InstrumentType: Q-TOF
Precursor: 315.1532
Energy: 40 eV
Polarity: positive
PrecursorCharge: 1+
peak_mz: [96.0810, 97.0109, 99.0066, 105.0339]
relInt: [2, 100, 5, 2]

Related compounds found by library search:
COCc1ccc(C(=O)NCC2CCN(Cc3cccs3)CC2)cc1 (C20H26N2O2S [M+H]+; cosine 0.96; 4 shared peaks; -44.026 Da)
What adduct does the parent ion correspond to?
[M+H]+
Formula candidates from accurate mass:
C18H22N2OS (+2.0 ppm), C20H20F2O (-7.3 ppm), C14H28ClFO2S (-7.4 ppm); 40 CHNOPSFCl formulas within 10 ppm
What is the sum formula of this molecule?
C18H22N2OS
Any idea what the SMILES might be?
O=C(NCC1CCN(Cc2cccs2)CC1)c1ccccc1
What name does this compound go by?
N-({1-[(thiophen-2-yl)methyl]piperidin-4-yl}methyl)benzamide
